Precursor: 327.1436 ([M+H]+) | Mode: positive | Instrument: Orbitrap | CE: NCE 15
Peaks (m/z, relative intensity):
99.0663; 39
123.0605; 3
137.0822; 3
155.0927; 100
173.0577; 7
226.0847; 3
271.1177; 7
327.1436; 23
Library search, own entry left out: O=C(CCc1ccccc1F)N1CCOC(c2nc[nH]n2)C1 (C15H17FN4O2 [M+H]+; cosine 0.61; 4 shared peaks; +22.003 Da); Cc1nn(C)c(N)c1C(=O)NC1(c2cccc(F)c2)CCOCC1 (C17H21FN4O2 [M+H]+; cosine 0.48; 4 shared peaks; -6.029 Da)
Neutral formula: C15H17F3N4O
Product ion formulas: 271.1177 C12H14F3N4+, 173.0577 C9H8F3+, 155.0927 C6H11N4O+, 137.0822 C6H9N4+, 99.0663 C3H7N4+
Proposed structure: CCC(=O)NCc1cn(C(C)c2ccc(C(F)(F)F)cc2)nn1
